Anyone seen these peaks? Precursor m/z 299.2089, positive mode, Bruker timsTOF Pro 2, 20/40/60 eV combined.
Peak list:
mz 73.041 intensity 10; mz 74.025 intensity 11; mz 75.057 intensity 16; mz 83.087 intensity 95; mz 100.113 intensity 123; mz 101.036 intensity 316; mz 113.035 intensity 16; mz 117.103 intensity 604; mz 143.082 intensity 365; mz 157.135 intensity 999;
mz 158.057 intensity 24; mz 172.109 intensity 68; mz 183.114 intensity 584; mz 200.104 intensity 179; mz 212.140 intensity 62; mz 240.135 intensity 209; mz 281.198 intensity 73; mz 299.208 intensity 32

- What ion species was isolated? [M+H]+
- Predicted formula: C14H26N4O3
- Which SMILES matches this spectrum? CC(C)NC(=O)CNC(=O)NCC(=O)NC1CCCCC1
